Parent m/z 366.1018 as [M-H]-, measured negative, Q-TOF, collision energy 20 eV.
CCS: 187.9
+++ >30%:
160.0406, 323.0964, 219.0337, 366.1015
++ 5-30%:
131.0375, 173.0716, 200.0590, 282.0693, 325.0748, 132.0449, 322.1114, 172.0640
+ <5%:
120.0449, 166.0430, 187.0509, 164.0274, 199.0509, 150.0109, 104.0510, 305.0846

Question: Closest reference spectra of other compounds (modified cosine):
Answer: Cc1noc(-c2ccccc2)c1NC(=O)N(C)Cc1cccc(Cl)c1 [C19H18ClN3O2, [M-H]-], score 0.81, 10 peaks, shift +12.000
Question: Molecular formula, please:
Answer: C20H18ClN3O2
Question: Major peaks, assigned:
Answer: 325.0748 C18H14ClN2O2-, 322.1114 C19H17ClN3-, 173.0716 C10H9N2O-, 166.0430 C9H9ClN-, 132.0449 C8H6NO-
Question: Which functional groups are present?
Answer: urea; benzene ring; aryl chloride
Question: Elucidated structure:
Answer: c1ccccc1-c1onc(C)c1NC(=O)N1CCc2c(Cl)cccc2C1
